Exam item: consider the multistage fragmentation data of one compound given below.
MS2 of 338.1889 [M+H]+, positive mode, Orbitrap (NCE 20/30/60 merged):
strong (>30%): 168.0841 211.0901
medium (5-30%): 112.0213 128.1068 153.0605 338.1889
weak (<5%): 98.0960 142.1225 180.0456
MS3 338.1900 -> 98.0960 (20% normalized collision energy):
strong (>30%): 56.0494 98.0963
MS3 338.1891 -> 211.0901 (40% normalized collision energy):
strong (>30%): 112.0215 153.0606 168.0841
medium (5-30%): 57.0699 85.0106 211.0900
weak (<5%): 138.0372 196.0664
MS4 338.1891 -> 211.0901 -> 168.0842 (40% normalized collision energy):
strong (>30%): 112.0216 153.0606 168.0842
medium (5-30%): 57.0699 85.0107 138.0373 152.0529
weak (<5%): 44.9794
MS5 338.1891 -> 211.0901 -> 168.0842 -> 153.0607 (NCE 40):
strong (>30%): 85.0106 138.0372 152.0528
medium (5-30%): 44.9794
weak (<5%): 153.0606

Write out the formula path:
C17H28N3O2S+ -(C11H16N2O2S)-> C6H12N+
C17H28N3O2S+ -(C7H13NO)-> C10H15N2OS+ -(CHNO)-> C9H14NS+ -(CH3)-> C8H11NS+
Q: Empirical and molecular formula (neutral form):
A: C17H27N3O2S
Q: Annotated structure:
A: CC(C)(C)c1nc(CCNC(=O)N2CCC3(CCO3)CC2)cs1
